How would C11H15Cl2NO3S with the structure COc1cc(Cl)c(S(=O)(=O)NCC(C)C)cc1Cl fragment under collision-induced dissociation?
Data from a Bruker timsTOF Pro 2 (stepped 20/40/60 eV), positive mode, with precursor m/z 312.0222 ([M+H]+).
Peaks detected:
75.0230; 27 / 77.0388; 12 = C6H5+ / 111.0000; 55 = C6H4Cl+ / 112.0076; 43 / 112.9792; 14 / 140.9741; 17 / 146.9772; 11 = C6H5Cl2+ / 159.9484; 28 = C6H2Cl2O+ / 174.9719; 44 = C7H5Cl2O+ / 190.9669; 47 / 238.9337; 100 = C7H5Cl2O3S+ / 255.9602; 55 = C7H8Cl2NO3S+
Collision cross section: 164.6
